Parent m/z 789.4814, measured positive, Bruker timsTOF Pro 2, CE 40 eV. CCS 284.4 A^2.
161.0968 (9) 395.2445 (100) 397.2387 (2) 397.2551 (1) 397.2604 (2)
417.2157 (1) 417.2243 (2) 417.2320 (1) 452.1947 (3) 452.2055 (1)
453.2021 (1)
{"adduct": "[2M+H]+", "formula": "C23H30N4O2", "name": "2-(4-butylbenzoyl)-7-(3-methyl-1H-pyrazole-5-carbonyl)-2,7-diazaspiro[4.4]nonane", "smiles": "CCCCc1ccc(C(=O)N2CCC3(CCN(C(=O)c4cc(C)n[nH]4)C3)C2)cc1"}
